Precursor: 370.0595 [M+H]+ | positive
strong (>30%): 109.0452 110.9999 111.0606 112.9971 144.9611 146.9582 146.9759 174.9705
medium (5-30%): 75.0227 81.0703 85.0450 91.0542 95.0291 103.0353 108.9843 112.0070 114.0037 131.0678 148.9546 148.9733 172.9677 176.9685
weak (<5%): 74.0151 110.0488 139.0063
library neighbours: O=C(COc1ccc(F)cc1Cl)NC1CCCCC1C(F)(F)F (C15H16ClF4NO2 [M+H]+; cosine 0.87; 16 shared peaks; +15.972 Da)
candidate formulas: C15H16Cl2F3NO2 (+3.3 ppm), C16H9ClFN7O (-5.1 ppm), C11H23Cl2FNO3PS (+6.7 ppm); 150 CHNOPSFCl formulas within 10 ppm
formula: C15H16Cl2F3NO2
precursor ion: C15H17Cl2F3NO2+
fragments: 174.9705 C7H5Cl2O+, 146.9759 C6H5Cl2+, 144.9611 C6H3Cl2+, 131.0678 C7H9F2+, 111.0606 C7H8F+, 110.9999 C6H4Cl+, 109.0452 C7H6F+, 108.9843 C6H2Cl+
rdbe: 6
smiles: O=C(COc1cc(Cl)ccc1Cl)NC1CCCC(C(F)(F)F)C1
instrument: Bruker timsTOF Pro 2
collision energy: 60 eV
ccs: 183.0
